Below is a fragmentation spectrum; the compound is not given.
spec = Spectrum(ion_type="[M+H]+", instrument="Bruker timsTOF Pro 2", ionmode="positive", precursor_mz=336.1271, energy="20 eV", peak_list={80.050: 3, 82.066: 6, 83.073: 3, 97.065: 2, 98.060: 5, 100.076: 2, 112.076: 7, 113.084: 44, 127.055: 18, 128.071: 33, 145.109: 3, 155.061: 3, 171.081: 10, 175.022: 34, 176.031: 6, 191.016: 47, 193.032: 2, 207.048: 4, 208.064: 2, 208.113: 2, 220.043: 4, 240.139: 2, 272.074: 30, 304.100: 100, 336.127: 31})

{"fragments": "304.100 C16H18NO3S+, 191.016 C10H7O2S+, 175.022 C10H7OS+, 128.071 C6H10NO2+, 113.084 C6H11NO+", "formula": "C17H21NO4S", "rdbe": "8", "smiles": "COCC1CC(OC)CN1S(=O)(=O)c1ccc2ccccc2c1", "name": "(2S,4R)-4-methoxy-2-(methoxymethyl)-1-(naphthalene-2-sulfonyl)pyrrolidine"}
